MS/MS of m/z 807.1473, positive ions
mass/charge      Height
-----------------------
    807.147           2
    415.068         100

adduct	[2M+Na]+
formula	C19H13ClN6O2
rdbe	16
instrument	Bruker timsTOF Pro 2
collision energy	stepped 20/40/60 eV
ccs	269.3
